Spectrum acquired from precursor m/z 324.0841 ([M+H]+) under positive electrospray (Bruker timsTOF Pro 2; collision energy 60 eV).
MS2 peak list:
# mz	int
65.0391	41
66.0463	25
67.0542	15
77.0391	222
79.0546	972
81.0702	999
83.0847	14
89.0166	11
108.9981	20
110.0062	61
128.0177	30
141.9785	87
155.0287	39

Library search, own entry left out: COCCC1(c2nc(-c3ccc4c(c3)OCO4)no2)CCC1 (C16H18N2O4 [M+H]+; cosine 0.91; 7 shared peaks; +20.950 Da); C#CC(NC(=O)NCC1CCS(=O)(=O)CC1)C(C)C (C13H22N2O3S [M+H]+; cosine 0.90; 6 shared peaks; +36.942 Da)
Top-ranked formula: C14H17N3O2S2
Parent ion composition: C14H18N3O2S2+
Main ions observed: 81.0702 C6H9+, 79.0546 C6H7+, 77.0391 C6H5+, 65.0391 C5H5+
Molecular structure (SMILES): COCCC1(C(=O)Nc2nc(-c3ccsc3)ns2)CCC1
